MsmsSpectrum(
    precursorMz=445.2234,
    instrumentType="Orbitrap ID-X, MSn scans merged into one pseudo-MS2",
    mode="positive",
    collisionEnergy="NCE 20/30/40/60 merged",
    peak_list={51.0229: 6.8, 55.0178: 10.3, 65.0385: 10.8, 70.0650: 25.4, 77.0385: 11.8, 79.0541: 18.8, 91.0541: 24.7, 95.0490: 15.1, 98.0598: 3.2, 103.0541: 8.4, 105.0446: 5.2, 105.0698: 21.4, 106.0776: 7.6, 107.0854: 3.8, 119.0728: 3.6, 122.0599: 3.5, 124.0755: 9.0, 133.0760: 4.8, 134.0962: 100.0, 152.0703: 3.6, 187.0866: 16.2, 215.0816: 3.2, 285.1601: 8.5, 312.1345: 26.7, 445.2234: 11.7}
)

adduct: [M+H]+
formula: C26H28N4O3
diagnostic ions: 77.0385 = phenyl, 70.0650 = pyrrolinium (proline/pyrrolidine immonium)
name: 1-(3,4-DIMETHYLPHENYL)-4-{2-[3-(4-METHYLPHENYL)-1,2,4-OXADIAZOL-5-YL]PYRROLIDINE-1-CARBONYL}PYRROLIDIN-2-ONE
smiles: Cc1ccc(-c2noc(C3CCCN3C(=O)C3CC(=O)N(c4ccc(C)c(C)c4)C3)n2)cc1
